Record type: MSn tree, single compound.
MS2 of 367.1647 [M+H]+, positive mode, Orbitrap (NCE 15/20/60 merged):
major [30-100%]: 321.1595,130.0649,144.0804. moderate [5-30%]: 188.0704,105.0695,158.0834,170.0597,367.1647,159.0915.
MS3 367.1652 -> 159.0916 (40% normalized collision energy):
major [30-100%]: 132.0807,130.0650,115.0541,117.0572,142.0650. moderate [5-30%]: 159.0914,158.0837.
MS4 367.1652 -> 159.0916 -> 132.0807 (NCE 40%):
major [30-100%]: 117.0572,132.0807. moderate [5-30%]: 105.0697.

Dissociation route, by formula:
C21H23N2O4+ -(C11H12O4)-> C10H11N2+ -(CHN)-> C9H10N+
Question: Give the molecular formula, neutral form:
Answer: C21H22N2O4
Question: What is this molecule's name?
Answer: 2-[2-(2,5-dimethylphenoxy)acetamido]-3-(1H-indol-3-yl)propanoicacid
Question: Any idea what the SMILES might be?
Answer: Cc1ccc(C)c(OCC(=O)NC(Cc2c[nH]c3ccccc23)C(=O)O)c1
